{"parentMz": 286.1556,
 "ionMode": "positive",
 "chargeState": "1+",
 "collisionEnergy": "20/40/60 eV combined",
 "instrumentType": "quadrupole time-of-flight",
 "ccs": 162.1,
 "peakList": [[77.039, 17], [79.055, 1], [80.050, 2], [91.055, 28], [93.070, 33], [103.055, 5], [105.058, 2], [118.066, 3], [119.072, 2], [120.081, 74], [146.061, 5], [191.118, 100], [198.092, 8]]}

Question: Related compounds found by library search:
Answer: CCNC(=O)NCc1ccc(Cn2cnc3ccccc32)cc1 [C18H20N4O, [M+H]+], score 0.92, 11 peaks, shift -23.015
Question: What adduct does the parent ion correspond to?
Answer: [M+H]+
Question: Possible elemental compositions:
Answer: C11H22F3N3S (-1.2 ppm), C16H19N3O2 (+2.1 ppm), C13H23ClF3N (+4.2 ppm), C10H21F2N3O4 (-5.9 ppm), C9H24FN5S2 (+9.1 ppm); 21 CHNOPSFCl formulas within 10 ppm
Question: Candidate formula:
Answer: C16H19N3O2
Question: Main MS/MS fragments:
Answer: 191.118 C11H15N2O+; 120.081 C8H10N+; 93.070 C7H9+; 91.055 C7H7+; 77.039 C6H5+
Question: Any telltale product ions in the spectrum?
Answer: 91.055 = benzyl/tropylium, 77.039 = phenyl
Question: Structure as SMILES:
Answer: CCNC(=O)NCc1ccc(Cn2ccccc2=O)cc1
